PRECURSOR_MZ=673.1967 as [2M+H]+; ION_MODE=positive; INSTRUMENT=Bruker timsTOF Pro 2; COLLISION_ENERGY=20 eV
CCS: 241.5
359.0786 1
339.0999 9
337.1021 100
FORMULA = C16H17FN2O3S
